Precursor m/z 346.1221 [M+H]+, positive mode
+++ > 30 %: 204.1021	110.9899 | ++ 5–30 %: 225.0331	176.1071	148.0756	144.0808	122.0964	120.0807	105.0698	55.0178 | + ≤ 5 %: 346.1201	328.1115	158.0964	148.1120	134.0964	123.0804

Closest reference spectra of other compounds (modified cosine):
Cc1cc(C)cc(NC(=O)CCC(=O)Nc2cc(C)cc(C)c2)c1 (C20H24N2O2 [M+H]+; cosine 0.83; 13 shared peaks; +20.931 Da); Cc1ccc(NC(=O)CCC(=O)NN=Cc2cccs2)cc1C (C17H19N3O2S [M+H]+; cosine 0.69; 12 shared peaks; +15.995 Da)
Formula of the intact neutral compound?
C17H19N3O3S
Putative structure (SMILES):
c1(C(=O)NNC(=O)CCC(=O)Nc2ccc(C)c(C)c2)cccs1
Instrument:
Orbitrap ID-X
Which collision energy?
stepped or merged NCE 15/20/60
